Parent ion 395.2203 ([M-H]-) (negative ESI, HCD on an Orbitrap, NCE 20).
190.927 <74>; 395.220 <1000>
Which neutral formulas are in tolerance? C18H37O7P (-0.3 ppm), C21H28N6O2 (+0.5 ppm), C18H34F2N2O3S (+4.4 ppm); 29 CHNOPSFCl formulas within 5 ppm. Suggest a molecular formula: C21H28N6O2.
